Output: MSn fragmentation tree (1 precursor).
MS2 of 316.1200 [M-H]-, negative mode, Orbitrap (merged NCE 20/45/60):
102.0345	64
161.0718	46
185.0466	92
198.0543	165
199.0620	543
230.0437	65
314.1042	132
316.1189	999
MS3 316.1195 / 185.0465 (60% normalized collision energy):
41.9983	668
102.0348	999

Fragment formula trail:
C18H14N5O-, minus C9H9N gives C9H5N4O-
Suggest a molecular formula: C18H15N5O. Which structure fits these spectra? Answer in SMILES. O=C1NNc2nc(CN3Cc4ccccc4C3)nc3cccc1c23.
